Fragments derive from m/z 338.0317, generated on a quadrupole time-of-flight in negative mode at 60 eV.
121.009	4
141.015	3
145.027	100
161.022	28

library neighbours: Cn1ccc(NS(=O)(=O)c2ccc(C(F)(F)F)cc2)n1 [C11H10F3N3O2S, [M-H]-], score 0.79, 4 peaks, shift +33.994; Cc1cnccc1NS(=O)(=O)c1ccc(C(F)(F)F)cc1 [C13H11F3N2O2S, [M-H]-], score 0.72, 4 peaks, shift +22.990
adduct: [M-H]-
neutral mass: 339.0388
formula: C12H12F3NO5S
fragments: 145.027 C7H4F3-
rdbe: 6
smiles: O=C(O)C1COCCN1S(=O)(=O)c1ccc(C(F)(F)F)cc1
